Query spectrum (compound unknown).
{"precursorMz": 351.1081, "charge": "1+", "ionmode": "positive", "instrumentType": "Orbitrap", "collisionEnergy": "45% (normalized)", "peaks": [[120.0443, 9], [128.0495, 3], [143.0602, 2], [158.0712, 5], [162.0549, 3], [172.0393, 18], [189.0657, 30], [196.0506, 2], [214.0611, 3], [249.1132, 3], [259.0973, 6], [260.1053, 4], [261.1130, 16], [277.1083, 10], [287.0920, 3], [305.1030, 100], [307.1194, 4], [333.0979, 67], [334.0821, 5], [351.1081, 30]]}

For [M+H]+ the neutral molecule weighs 351.1081 - 1.0073 = 350.1008.
Filtering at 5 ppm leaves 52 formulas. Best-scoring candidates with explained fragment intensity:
C13H15ClN8O2 +0.5 ppm, 88%
C12H15N8O3P +1.0 ppm, 95%
C18H14N4O4 -1.9 ppm, 100%
Note: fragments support C18H14N4O4 best. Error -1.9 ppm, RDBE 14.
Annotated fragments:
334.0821 C18H12N3O4+, loss of ammonia (H3N)
333.0979 C18H13N4O3+, loss of water (H2O)
307.1194 C17H15N4O2+, loss of carbon dioxide (CO2)
305.1030 C17H13N4O2+, loss of formic acid (or H2O + CO) (CH2O2)
287.0920 C17H11N4O+, loss of CH4O3
277.1083 C16H13N4O+, loss of C2H2O3
261.1130 C16H13N4+, loss of C2H2O4
259.0973 C16H11N4+, loss of C2H4O4
120.0443 C7H6NO+, loss of C11H9N3O3
These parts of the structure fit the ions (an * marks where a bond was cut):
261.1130 *c1ccc(Nc2ccnc(Nc3cccc(*)c3)n2)cc1
259.0973 *c1ccc(Nc2ccnc(Nc3cccc(*)c3)n2)cc1
Verdict: n1c(Nc2ccc(C(=O)O)cc2)ccnc1Nc1cccc(C(=O)O)c1 (formula C18H14N4O4).
